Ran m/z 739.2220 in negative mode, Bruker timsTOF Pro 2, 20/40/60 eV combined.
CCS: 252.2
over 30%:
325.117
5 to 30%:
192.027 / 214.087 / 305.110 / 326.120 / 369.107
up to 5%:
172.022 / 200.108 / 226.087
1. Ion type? [2M-H]-
2. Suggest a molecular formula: C17H17F3N2O4
3. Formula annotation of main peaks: 369.107 C17H16F3N2O4-, 325.117 C16H16F3N2O2-, 214.087 C13H12NO2-, 200.108 C13H14NO-
4. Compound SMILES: O=C(O)C1c2ccccc2CCN1C(=O)C1CC(=O)N(CC(F)(F)F)C1
